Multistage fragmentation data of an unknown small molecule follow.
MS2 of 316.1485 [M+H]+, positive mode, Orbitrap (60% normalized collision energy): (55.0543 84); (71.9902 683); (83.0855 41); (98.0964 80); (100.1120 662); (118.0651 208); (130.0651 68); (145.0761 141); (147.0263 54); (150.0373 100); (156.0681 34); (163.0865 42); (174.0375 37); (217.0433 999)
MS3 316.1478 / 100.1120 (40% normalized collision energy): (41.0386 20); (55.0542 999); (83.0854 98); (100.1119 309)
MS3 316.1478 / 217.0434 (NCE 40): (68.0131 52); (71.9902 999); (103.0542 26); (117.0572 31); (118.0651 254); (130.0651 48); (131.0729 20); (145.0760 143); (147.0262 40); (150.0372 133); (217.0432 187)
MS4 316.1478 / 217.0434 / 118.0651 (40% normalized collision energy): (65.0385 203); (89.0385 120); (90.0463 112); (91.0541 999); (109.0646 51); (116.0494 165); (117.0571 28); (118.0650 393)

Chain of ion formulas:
C17H22N3OS+, minus C11H8N2OS gives C6H14N+
C17H22N3OS+, minus C6H13N gives C11H9N2OS+
Give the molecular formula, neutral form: C17H21N3OS
Compound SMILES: Cc1ccc(-c2nsc(C(=O)N3CCCC(C)C3)c2N)cc1
